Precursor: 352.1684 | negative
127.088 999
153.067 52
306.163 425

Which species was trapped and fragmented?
[M+HCOO]-
Formula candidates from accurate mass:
C16H22FN3O2 (+1.9 ppm), C14H27FNO3P (-3.5 ppm), C19H21N3O (+5.6 ppm); 16 CHNOPSFCl formulas within 10 ppm
Top-ranked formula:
C16H22FN3O2
For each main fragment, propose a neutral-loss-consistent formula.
306.163 C16H21FN3O2-; 153.067 C7H9N2O2-; 127.088 C6H11N2O-
Substructures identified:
amide, urea, benzene ring, aryl fluoride
Canonical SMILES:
c1cc(C(C)NC(=O)NCC(=O)NCC2CC2)cc(F)c1C
Known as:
N-(cyclopropylmethyl)-2-({[1-(3-fluoro-4-methylphenyl)ethyl]carbamoyl}amino)acetamide
MS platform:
Bruker timsTOF Pro 2
Which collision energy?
20/40/60 eV combined
Collision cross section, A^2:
186.1
